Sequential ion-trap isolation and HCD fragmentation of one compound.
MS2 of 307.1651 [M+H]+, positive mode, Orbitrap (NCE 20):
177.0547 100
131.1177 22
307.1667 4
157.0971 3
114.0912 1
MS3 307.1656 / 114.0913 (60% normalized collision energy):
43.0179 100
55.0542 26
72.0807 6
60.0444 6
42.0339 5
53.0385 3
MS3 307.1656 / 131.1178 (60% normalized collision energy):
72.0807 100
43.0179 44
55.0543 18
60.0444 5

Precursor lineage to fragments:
C16H23N2O4+, minus C10H11NO3 gives C6H12NO+
C16H23N2O4+, minus C10H8O3 gives C6H15N2O+
Q: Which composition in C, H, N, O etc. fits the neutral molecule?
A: C16H22N2O4
Q: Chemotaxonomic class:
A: Phenylpropanoids and polyketides > Cinnamic acids and derivatives > Hydroxycinnamic acids and derivatives
Q: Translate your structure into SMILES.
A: COc1cc(C=CC(=O)NCCCCNC(C)=O)ccc1O
